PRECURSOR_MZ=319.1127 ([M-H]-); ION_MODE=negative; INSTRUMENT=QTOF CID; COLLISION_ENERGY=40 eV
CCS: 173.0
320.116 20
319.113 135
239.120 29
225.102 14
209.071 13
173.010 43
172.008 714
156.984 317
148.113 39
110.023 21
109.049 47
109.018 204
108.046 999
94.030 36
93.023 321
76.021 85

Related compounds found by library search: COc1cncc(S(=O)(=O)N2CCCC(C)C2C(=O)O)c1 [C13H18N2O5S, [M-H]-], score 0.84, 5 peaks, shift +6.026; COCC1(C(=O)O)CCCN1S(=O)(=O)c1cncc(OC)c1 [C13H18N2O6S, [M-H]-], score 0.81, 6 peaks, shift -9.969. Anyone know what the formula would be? C16H20N2O3S. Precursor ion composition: C16H19N2O3S-. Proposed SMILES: COc1ccc(S(=O)(=O)Nc2c(C)cccc2C(C)C)cn1.
